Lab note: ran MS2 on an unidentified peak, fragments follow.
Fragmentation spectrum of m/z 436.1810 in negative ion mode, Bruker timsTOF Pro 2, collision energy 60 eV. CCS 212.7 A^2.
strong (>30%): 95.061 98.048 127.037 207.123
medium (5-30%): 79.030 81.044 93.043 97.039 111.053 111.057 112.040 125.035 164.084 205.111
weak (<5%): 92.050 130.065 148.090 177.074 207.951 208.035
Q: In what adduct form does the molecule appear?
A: [M+HCOO]-
Q: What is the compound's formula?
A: C19H23F2N5O2
Q: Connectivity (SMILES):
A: CC(=O)NC1CN(C(=O)NCCc2cc(F)ccc2F)CC1c1ccnn1C
